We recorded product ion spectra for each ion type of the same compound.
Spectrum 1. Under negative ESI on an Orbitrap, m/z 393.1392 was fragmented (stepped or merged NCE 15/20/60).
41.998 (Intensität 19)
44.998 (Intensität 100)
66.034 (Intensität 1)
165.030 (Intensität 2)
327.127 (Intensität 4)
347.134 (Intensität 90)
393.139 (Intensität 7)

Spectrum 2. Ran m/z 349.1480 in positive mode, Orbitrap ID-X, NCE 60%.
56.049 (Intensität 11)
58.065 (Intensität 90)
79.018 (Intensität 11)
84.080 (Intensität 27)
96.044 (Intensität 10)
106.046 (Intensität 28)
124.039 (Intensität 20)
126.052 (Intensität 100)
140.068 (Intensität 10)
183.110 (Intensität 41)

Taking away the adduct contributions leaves 348.1410 from 393.1392 as [M+HCOO]-, 348.1407 from 349.1480 as [M+H]+.
Candidate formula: C14H19F3N4O3
Fragment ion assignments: from the [M+HCOO]- precursor, 347.134 C14H18F3N4O3-; 327.127 C14H17F2N4O3-; 41.998 CNO-
Output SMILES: CC1CN(C(=O)NCc2ccc(C(N)=O)o2)CCN1CC(F)(F)F
